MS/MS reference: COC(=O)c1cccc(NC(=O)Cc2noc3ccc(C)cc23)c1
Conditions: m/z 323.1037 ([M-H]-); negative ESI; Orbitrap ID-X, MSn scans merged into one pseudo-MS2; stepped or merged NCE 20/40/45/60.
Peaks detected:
65.9984 (rel. 4), 106.0425 (rel. 3) = C7H6O-, 116.0505 (rel. 4) = C8H6N-, 132.0455 (rel. 9) = C8H6NO-, 145.0533 (rel. 4) = C9H7NO-, 146.0611 (rel. 100) = C9H8NO-, 172.0403 (rel. 6) = C10H6NO2-, 323.1038 (rel. 60) = C18H15N2O4-
